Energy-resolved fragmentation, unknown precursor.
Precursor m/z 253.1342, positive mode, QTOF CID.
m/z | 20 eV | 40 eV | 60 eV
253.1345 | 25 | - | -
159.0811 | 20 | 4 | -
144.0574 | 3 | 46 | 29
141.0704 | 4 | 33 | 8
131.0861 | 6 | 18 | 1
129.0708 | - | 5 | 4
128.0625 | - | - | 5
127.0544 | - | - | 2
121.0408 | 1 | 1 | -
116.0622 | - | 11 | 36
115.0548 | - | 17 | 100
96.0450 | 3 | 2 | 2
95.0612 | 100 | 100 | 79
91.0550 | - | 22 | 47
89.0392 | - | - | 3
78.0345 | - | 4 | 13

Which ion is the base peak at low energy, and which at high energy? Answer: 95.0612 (C5H7N2+) and 115.0548 (C9H7+), respectively.
Adduct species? [M+H]+
Fragmentation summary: 159.0811 C11H11O+; 144.0574 C10H8O+; 141.0704 C11H9+; 131.0861 C10H11+; 116.0622 C9H8+; 115.0548 C9H7+; 95.0612 C5H7N2+; 91.0550 C7H7+
Which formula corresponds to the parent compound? C16H16N2O
Propose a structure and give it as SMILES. CC1C(C(=O)Nc2ccncc2)C1c1ccccc1
Q: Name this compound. 2-methyl-3-phenyl-N-(pyridin-4-yl)cyclopropane-1-carboxamide
